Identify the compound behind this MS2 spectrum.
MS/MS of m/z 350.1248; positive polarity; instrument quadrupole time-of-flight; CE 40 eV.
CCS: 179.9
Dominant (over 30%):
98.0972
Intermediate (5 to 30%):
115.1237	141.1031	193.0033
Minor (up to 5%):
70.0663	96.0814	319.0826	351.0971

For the [M+H]+ case the neutral comes to 350.1248 - 1.0073 = 349.1175 Da.
formula_candidates=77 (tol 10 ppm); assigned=C15H19ClF3N3O; error=+1.9 ppm; rdbe=6
Major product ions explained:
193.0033 C8H5ClF3+, loss of C7H15N3O
141.1031 C7H13N2O+, loss of C8H7ClF3N
115.1237 C6H15N2+, loss of C9H5ClF3NO
98.0972 C6H12N+, loss of C9H8ClF3N2O
70.0663 C4H8N+, loss of C11H12ClF3N2O
Cleaved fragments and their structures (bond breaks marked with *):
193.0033 *C(c1ccc(Cl)cc1)C(F)(F)F
141.1031 *C(=O)NC1CCN(C)CC1
115.1237 *NC1CCN(C)CC1
98.0972 *C1CCN(C)CC1
The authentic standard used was 1-[1-(4-chlorophenyl)-2,2,2-trifluoroethyl]-3-(1-methylpiperidin-4-yl)urea, C15H19ClF3N3O, SMILES O=C(NC1CCN(C)CC1)NC(c1ccc(Cl)cc1)C(F)(F)F.
Stereochemistry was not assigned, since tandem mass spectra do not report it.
